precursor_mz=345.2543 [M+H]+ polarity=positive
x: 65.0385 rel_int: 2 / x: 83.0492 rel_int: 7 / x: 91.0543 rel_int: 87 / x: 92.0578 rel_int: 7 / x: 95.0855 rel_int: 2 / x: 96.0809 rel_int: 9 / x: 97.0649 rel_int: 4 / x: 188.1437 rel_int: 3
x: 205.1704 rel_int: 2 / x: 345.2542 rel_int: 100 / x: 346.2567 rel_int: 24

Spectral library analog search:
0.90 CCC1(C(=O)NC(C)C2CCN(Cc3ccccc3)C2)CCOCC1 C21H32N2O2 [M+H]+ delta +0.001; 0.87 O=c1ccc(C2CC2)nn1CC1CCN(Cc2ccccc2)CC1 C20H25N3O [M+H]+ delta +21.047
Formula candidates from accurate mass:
C21H32N2O2 (+1.9 ppm), C20H37ClO2 (-3.4 ppm), C16H32F4N2O (+5.7 ppm), C14H29FN8O (+6.4 ppm); 15 CHNOPSFCl formulas within 10 ppm
What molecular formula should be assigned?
C21H32N2O2
Annotate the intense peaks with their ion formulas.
188.1437 C13H18N+; 97.0649 C6H9O+; 96.0809 C6H10N+; 91.0543 C7H7+; 83.0492 C5H7O+
Which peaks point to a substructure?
91.0543 = benzyl/tropylium
Enter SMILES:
CC(C(=O)NCC1CC(C)N(Cc2ccccc2)C1)C1CCOCC1
Annotated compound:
N-[(1-benzyl-5-methylpyrrolidin-3-yl)methyl]-2-(oxan-4-yl)propanamide
Which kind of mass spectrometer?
Bruker timsTOF Pro 2
Collision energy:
20/40/60 eV combined
CCS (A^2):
185.0
